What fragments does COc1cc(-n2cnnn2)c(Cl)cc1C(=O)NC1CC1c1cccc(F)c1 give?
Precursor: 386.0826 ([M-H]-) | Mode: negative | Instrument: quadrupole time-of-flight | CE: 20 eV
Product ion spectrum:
DOMINANT, 30-100%: 165.9939 176.0518 181.0172
INTERMEDIATE, 5-30%: 179.0123 209.0114 209.0233 357.0703 386.0821
MINOR, 0-5%: 115.0305 193.9875 264.0296 326.0505
Ion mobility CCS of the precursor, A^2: 194.5
